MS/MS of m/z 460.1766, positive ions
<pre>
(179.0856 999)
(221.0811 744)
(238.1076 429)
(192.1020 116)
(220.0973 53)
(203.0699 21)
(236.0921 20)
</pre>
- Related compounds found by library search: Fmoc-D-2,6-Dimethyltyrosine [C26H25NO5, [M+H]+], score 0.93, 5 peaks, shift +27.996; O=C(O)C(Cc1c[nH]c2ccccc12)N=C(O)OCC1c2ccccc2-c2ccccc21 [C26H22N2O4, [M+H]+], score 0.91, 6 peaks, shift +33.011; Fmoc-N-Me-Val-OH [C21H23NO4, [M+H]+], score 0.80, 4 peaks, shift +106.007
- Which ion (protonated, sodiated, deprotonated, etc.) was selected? [M+H]+
- Possible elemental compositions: C19H27ClFN5O5 (+1.8 ppm), C27H25NO6 (+2.5 ppm), C25H22FN5O3 (-2.9 ppm), C18H28F3NO9 (-5.0 ppm); 107 CHNOPSFCl formulas within 5 ppm
- Identify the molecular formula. C27H25NO6
- Detected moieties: carboxylic acid; carbamate; benzene ring
- Structure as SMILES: CC1(C)Oc2ccc(CC(NC(=O)OCC3c4ccccc4-c4ccccc43)C(=O)O)cc2O1
- Give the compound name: Fmoc-DOPA(acetonide)-OH
- Which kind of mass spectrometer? Orbitrap ID-X
- Collision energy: 20% (normalized)
